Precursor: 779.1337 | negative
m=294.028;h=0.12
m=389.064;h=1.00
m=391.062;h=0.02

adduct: [2M-H]-
formula: C18H18N2O4S2
precursor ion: C36H35N4O8S4-
fragments: 294.028 C13H12NO3S2-
smiles: Cc1ccc(S(=O)(=O)NCc2ccco2)cc1C(=O)NCc1cccs1
instrument: Bruker timsTOF Pro 2
collision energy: 40 eV
ccs: 254.3
